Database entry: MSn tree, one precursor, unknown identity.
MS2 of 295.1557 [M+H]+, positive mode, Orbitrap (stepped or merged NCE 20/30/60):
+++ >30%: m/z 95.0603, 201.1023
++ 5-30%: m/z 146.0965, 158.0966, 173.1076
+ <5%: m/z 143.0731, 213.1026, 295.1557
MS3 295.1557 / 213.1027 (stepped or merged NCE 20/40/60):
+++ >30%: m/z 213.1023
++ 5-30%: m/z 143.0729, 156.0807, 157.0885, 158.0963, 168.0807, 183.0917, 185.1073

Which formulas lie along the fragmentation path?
C17H19N4O+, minus C4H6N2 gives C13H13N2O+
Q: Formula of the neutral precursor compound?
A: C17H18N4O
Q: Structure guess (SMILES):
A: Cc1[nH]cnc1CN1CCc2c(c3ccccc3n2C)C1=O
Q: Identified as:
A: alosetron
